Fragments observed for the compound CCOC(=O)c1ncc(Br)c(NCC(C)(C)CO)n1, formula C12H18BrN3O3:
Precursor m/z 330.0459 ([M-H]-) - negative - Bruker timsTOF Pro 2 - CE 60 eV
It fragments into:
78.9187 (100) (Br-) | 92.0259 (26)
136.0156 (7) | 164.0467 (3) (C7H6N3O2-)
CCS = 169.7
